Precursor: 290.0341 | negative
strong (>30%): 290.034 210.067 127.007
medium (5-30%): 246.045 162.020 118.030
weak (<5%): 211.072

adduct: [M-H]-
candidate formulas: C13H10ClN3O3 (+1.1 ppm), C9H14ClF3NO2P (+3.8 ppm), C12H15Cl2NO3 (-5.2 ppm); 50 CHNOPSFCl formulas within 10 ppm
formula: C13H10ClN3O3
neutral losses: CO2 (carbon dioxide) to 246.045
groups: carboxylic acid, amide, benzene ring, pyrimidine, aryl chloride
smiles: Cc1ncc(Cl)c(C(=O)Nc2cccc(C(=O)O)c2)n1
instrument: Bruker timsTOF Pro 2
collision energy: stepped 20/40/60 eV
ccs: 173.0
